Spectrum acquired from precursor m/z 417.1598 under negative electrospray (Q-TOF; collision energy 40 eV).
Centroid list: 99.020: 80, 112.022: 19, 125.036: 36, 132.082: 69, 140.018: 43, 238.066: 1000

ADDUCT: [M+HCOO]-
FORMULA: C19H24N4O2S
SMILES: Cc1nc(C)c(C(C)NC(=O)NCC(=O)N2CCCc3ccccc32)s1
